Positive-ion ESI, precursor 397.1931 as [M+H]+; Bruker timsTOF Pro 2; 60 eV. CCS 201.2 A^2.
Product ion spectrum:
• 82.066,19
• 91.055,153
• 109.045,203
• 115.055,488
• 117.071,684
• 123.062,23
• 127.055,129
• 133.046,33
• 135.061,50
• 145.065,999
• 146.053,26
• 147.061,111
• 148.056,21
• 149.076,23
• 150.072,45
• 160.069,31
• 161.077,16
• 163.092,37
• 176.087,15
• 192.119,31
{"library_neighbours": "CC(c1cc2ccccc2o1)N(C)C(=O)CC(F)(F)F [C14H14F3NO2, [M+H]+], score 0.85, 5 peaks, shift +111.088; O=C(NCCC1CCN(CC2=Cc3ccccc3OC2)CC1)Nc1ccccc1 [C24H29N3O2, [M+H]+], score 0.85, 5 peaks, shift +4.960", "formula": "C23H25FN2O3", "fragments": "147.061 C10H8F+, 135.061 C9H8F+, 109.045 C7H6F+", "smiles": "N1(C(=O)NC(C)c2cc3ccccc3o2)CCC(O)(Cc2ccc(F)cc2)CC1"}
